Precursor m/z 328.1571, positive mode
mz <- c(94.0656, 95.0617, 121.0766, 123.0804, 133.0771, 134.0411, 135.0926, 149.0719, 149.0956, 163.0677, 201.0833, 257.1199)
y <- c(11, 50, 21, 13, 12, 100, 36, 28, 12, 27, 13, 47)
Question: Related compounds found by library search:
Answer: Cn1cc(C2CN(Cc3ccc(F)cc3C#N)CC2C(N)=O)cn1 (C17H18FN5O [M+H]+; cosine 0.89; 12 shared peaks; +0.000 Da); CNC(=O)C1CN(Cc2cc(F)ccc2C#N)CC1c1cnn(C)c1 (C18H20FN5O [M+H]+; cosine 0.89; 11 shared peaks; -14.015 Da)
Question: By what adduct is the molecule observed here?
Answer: [M+H]+
Question: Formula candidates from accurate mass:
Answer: C17H18FN5O (+0.9 ppm), C9H19F6N5O (+1.4 ppm), C16H22FNO5 (+5.0 ppm); 36 CHNOPSFCl formulas within 10 ppm
Question: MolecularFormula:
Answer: C17H18FN5O
Question: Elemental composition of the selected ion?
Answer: C17H19FN5O+
Question: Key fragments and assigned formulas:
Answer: 257.1199 C14H14FN4+, 201.0833 C12H10FN2+, 163.0677 C9H8FN2+, 149.0719 C8H9N2O+, 134.0411 C8H5FN+, 94.0656 C6H8N+
Question: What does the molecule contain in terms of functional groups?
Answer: amide, tertiary amine, nitrile, benzene ring, pyrrolidine, pyrazole, aryl fluoride
Question: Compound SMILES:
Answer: Cn1cc(C2CN(Cc3cc(F)ccc3C#N)CC2C(N)=O)cn1
Question: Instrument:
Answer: Bruker timsTOF Pro 2
Question: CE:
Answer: 40 eV
Question: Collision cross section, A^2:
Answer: 177.7
